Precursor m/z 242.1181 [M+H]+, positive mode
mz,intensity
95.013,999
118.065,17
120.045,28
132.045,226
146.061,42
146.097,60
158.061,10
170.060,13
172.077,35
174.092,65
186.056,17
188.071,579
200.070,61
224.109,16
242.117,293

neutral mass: 241.1103
candidate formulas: C9H21Cl2N3 (-1.8 ppm), C15H15NO2 (+2.3 ppm), C9H17F2NO4 (-7.2 ppm), C10H15F4NO (+7.7 ppm); 13 CHNOPSFCl formulas within 10 ppm
formula: C15H15NO2
fragments: 200.070 C12H10NO2+, 188.071 C11H10NO2+, 174.092 C11H12NO+, 172.077 C11H10NO+, 146.097 C10H12N+, 146.061 C9H8NO+, 132.045 C8H6NO+, 95.013 C5H3O2+
name: N-[2-(but-3-en-1-yl)phenyl]furan-3-carboxamide
smiles: C=CCCc1ccccc1NC(=O)c1ccoc1
instrument: Bruker timsTOF Pro 2
collision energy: 20 eV
ccs: 151.9
